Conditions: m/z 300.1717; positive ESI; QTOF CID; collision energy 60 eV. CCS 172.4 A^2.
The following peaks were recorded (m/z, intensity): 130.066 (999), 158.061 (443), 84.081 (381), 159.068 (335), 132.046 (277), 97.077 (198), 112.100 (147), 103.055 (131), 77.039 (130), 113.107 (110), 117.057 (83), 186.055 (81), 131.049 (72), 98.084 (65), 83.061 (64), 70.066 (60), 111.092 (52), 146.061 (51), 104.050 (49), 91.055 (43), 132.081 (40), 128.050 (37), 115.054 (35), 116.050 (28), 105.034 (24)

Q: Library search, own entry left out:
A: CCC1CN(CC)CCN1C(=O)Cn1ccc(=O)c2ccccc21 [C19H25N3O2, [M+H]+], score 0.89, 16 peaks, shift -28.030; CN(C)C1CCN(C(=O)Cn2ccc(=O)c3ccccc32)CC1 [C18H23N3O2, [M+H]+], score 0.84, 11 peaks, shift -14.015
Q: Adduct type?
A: [M+H]+
Q: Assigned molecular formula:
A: C17H21N3O2
Q: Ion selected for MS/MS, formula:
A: C17H22N3O2+
Q: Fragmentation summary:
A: 158.061 C10H8NO+, 130.066 C9H8N+, 84.081 C5H10N+
Q: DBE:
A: 9
Q: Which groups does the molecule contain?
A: amide, secondary amine, benzene ring, pyridine, piperazine
Q: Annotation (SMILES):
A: CC1CN(C(=O)Cn2ccc(=O)c3ccccc32)CC(C)N1
Q: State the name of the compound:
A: 1-[2-(3,5-dimethylpiperazin-1-yl)-2-oxoethyl]-1,4-dihydroquinolin-4-one
